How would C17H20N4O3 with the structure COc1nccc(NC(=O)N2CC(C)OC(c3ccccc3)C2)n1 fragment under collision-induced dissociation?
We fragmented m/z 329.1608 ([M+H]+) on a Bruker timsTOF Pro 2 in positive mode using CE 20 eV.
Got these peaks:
TALL, above 30% of base peak: 152.046 329.161 178.123 | MEDIUM, 5-30%: 127.051 | SHORT, below 5%: 160.112 121.065
CCS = 185.4
